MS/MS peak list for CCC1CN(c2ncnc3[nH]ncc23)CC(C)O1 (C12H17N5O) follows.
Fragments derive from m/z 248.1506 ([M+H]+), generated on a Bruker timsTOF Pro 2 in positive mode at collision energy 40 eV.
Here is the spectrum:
248.152:100[C12H18N5O+] 148.064:70[C6H6N5+] 149.083:59 176.094:49[C8H10N5+] 121.052:36[C5H5N4+] 109.052:21 136.063:20[C5H6N5+] 190.110:15[C9H12N5+]
Ion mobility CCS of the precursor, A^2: 156.8
